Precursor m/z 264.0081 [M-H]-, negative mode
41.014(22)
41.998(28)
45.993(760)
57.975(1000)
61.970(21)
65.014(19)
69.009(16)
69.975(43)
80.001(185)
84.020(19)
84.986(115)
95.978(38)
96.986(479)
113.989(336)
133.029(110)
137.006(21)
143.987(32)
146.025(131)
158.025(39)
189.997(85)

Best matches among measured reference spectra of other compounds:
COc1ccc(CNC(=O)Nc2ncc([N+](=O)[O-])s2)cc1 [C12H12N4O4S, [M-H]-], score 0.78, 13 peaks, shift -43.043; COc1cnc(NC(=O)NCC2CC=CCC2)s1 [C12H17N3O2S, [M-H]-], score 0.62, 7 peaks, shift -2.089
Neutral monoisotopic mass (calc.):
265.0157
What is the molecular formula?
C10H7N3O4S
MS2 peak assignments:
143.987 C3H2N3O2S-, 113.989 C3H2N2OS-, 96.986 C3HN2S-, 95.978 C3N2S-, 84.986 C2HN2S-, 45.993 NO2-
Any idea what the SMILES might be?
O=C(Nc1ncc([N+](=O)[O-])s1)c1ccccc1O
What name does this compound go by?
Tizoxanide
Which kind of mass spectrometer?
Orbitrap ID-X
Collision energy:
60% (normalized)
